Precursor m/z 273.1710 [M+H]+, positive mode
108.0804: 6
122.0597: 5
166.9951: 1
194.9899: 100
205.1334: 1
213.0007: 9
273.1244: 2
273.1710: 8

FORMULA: C15H20N4O
INSTRUMENT: Orbitrap ID-X
COLLISION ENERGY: NCE 15%
